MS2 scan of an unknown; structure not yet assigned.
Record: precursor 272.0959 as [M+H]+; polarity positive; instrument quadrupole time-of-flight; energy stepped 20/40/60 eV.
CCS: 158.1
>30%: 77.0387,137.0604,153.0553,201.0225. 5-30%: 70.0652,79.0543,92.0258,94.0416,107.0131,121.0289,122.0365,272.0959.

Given [M+H]+, one obtains M = 272.0959 - 1.0073 = 271.0886 Da.
22 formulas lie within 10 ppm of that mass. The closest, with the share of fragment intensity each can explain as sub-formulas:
C11H15FN3O2P +0.1 ppm, 91%
C12H15ClFN3O -0.5 ppm, 91%
C10H11F2N5O2 +2.0 ppm, 91%
C12H17NO4S +2.9 ppm, 100%
C12H17NO4S accounts for the largest share of fragment intensity and is selected (+2.9 ppm, RDBE 5).
Peak-by-peak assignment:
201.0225 C8H9O4S+, loss of pyrrolidine (C4H9N)
137.0604 C8H9O2+, loss of C4H9NO2S
122.0365 C7H6O2+, loss of C5H12NO2S
94.0416 C6H6O+, loss of C6H12NO3S
79.0543 C6H7+, loss of C6H11NO4S
77.0387 C6H5+, loss of C6H13NO4S; phenyl
70.0652 C4H8N+, loss of C8H10O4S; pyrrolinium (proline/pyrrolidine immonium)
Fragmentation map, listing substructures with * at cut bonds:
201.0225 *S(=O)(=O)c1ccc(OC)c(OC)c1
137.0604 *c1ccc(OC)c(OC)c1
70.0652 *N1CCCC1
Compound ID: 1-(3,4-dimethoxybenzenesulfonyl)pyrrolidine; molecular formula C12H17NO4S; SMILES COc1ccc(S(=O)(=O)N2CCCC2)cc1OC
